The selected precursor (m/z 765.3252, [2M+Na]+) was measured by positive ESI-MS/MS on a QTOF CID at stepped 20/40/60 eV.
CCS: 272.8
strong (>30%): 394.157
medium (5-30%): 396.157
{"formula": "C20H25N3O2S"}
